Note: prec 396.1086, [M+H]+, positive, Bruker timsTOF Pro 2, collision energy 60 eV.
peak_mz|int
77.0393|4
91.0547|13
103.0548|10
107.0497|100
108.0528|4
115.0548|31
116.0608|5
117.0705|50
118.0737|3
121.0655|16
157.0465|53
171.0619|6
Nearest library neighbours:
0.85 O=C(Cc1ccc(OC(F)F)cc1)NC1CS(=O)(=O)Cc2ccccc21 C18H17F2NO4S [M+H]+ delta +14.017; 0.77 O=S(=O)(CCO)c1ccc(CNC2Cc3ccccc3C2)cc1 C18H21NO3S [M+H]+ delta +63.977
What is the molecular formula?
C19H19F2NO4S
The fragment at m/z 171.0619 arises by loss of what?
C10H11NO3S
Telltale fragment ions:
107.0497 = hydroxybenzyl; 91.0547 = benzyl/tropylium
Proposed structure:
c1cc(CCC(=O)NC2CS(=O)(=O)Cc3ccccc32)ccc1OC(F)F
Structure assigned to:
3-[4-(difluoromethoxy)phenyl]-N-(2,2-dioxo-3,4-dihydro-1H-2lambda6-benzothiopyran-4-yl)propanamide
